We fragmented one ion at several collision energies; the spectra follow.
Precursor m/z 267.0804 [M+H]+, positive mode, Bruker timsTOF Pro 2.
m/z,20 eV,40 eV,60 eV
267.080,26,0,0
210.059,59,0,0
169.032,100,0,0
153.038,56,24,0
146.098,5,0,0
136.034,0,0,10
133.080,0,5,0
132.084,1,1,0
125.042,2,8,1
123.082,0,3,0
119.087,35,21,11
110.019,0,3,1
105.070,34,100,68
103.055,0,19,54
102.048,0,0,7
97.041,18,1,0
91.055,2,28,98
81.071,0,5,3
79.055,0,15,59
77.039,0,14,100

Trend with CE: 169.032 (C8H9O2S+) dominant early, 77.039 (C6H5+) dominant late.
What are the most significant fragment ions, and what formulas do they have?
169.032 C8H9O2S+; 153.038 C8H9OS+; 105.070 C8H9+; 103.055 C8H7+; 97.041 C4H5N2O+; 91.055 C7H7+; 77.039 C6H5+
Provide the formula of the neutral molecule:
C12H14N2O3S
Translate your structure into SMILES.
Cc1ccc(S(=O)(=O)Cc2nonc2C)cc1C
